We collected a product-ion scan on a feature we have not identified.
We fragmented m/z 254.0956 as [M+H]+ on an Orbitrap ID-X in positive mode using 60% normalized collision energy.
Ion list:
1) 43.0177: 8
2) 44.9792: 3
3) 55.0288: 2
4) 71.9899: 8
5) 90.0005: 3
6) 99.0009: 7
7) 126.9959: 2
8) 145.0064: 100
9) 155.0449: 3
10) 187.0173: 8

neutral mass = 253.0885
precursor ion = C11H16N3O2S+
formula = C11H15N3O2S
groups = amide; piperidine; thiazole
smiles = CC(=O)Nc1nc(C(=O)N2CCCCC2)cs1
